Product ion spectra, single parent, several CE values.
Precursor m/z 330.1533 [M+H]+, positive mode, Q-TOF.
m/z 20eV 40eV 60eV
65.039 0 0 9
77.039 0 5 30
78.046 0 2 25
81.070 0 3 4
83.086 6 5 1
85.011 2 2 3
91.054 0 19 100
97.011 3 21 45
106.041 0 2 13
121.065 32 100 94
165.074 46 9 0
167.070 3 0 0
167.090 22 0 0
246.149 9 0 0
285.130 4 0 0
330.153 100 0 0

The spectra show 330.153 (C19H24NO2S+) as the strongest signal at low energy, with 91.054 (C7H7+) taking its place at high energy.
1. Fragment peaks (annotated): 167.090 C10H15S+, 165.074 C10H13S+, 121.065 C8H9O+, 106.041 C7H6O+, 97.011 C5H5S+, 91.054 C7H7+, 78.046 C6H6+, 77.039 C6H5+
2. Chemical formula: C19H23NO2S
3. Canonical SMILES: COc1cccc(CNC(=O)C2(c3cccs3)CCCCC2)c1
